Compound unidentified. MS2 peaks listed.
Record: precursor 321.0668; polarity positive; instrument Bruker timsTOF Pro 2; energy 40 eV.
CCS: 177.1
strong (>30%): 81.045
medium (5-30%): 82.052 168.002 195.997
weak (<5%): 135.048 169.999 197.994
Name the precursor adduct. [M+H]+. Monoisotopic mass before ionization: 320.0589. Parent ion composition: C13H11ClFN6O+. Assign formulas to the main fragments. 82.052 C4H6N2+, 81.045 C4H5N2+. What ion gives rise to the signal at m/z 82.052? C4H6N2+. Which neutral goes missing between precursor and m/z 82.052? C9H5ClFN4O. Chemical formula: C13H10ClFN6O. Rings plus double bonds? 11. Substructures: amide, benzene ring, imidazole, aryl fluoride, aryl chloride. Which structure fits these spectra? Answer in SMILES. O=C(NCc1ncc[nH]1)c1cn(-c2cccc(Cl)c2F)nn1.
